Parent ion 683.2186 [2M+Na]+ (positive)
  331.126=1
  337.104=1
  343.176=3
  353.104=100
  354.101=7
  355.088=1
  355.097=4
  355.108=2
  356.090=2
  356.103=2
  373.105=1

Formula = C16H18N4O2S
Fragments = 353.104 C16H18N4NaO2S+
Rdbe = 10
Instrument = Bruker timsTOF Pro 2
Collision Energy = 40 eV
Ccs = 273.9
